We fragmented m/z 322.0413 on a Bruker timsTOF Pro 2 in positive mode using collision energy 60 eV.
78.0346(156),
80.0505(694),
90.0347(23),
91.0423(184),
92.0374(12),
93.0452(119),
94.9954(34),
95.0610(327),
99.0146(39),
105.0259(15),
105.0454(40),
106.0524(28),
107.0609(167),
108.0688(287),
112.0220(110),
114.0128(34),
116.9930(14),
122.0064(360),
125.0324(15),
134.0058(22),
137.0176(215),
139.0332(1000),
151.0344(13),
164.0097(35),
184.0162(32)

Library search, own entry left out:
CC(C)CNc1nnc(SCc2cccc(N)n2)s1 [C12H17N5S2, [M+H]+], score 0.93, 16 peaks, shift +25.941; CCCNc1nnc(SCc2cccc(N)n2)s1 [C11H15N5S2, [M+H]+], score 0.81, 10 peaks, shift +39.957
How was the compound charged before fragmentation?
[M+H]+
What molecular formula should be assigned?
C10H10F3N5S2
Assigned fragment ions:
139.0332 C6H7N2S+, 137.0176 C6H5N2S+, 122.0064 C6H4NS+, 107.0609 C6H7N2+, 95.0610 C5H7N2+, 93.0452 C5H5N2+, 80.0505 C5H6N+, 78.0346 C5H4N+
What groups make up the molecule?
thioether; pyridine; trifluoromethyl
Putative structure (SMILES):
c1(CSc2nnc(NCC(F)(F)F)s2)cccc(N)n1
Name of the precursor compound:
6-[({5-[(2,2,2-trifluoroethyl)amino]-1,3,4-thiadiazol-2-yl}sulfanyl)methyl]pyridin-2-amine
